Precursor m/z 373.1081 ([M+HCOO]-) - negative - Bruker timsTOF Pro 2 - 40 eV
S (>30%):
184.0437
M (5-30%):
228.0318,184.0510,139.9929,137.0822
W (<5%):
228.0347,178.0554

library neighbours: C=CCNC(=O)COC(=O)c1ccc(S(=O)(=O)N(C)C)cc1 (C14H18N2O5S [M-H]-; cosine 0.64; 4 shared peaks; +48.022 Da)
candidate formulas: C10H16F4N6S (+1.7 ppm), C14H20N2O5S (+1.8 ppm), C10H19F2N4O4P (-4.0 ppm), C12H17FN6O2S (-5.7 ppm), C15H21FN2OS2 (+6.0 ppm); 67 CHNOPSFCl formulas within 10 ppm
formula: C14H20N2O5S
fragments: 228.0347 C9H10NO4S-, 184.0437 C8H10NO2S-, 139.9929 C6H4O2S-
groups: ester, amide, sulfonamide, benzene ring
smiles: CC(C)NC(=O)COC(=O)c1ccc(S(=O)(=O)N(C)C)cc1
